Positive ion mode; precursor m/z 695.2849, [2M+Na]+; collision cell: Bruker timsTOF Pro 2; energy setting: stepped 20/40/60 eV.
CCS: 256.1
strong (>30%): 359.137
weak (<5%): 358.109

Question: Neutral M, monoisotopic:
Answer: 336.1474
Question: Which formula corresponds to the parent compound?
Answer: C20H20N2O3
